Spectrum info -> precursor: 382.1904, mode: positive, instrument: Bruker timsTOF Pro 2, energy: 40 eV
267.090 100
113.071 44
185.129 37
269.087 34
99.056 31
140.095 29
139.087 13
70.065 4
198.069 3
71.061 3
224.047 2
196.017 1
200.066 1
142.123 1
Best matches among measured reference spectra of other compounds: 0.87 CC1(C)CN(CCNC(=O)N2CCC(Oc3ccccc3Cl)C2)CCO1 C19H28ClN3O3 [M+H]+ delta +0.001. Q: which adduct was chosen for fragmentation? [M+H]+. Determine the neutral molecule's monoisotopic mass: 381.1819. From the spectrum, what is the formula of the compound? C19H28ClN3O3. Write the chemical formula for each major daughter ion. 267.090 C13H16ClN2O2+, 185.129 C9H17N2O2+, 140.095 C7H12N2O+, 113.071 C5H9N2O+, 99.056 C4H7N2O+. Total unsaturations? 7. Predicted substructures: tertiary amine, urea, benzene ring, morpholine, pyrrolidine, aryl chloride. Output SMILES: CC1(C)COCCN1CCNC(=O)N1CCC(Oc2ccccc2Cl)C1. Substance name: 3-(2-chlorophenoxy)-N-[2-(3,3-dimethylmorpholin-4-yl)ethyl]pyrrolidine-1-carboxamide.
